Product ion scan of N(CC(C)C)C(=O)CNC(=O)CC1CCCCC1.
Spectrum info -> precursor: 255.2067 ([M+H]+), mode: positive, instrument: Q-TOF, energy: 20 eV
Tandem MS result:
w, ≤ 5 %: 114.0918 / 237.1963
m, 5–30 %: 74.0963 / 97.1010 / 125.0963 / 154.1233 / 182.1184
s, > 30 %: 131.1184
Collision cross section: 169.1
